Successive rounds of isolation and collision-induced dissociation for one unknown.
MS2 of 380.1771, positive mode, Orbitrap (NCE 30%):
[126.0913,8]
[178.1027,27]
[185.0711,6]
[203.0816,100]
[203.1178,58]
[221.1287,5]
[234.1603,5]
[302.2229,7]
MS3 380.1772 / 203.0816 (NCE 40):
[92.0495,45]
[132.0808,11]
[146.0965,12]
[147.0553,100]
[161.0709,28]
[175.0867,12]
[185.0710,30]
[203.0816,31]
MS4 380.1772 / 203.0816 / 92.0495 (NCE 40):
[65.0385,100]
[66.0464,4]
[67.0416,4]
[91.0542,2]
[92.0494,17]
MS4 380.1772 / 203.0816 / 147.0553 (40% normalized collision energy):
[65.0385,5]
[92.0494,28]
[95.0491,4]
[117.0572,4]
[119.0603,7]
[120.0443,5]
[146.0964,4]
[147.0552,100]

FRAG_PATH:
C22H23FN3O2+, minus C11H12FN gives C11H11N2O2+, minus C5H5NO2 gives C6H6N+
C22H23FN3O2+, minus C11H12FN gives C11H11N2O2+, minus C3H4O gives C8H7N2O+
Q: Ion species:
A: [M+H]+
Q: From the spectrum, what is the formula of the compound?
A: C22H22FN3O2
Q: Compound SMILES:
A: O=C(CCCc1ccc2[nH]c(=O)[nH]c2c1)N1CC2(CCC2)c2c(F)cccc21
